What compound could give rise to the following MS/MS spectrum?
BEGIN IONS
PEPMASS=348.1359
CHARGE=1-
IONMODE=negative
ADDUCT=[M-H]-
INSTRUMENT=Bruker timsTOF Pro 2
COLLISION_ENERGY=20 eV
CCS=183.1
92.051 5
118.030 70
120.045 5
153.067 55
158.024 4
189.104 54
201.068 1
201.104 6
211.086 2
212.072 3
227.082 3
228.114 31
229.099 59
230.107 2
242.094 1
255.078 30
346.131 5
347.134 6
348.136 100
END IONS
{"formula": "C20H19N3O3", "smiles": "O=C(Nc1ccccc1)C1CCCN1C(=O)Cc1noc2ccccc12", "name": "1-[2-(1,2-benzoxazol-3-yl)acetyl]-N-phenylpyrrolidine-2-carboxamide"}
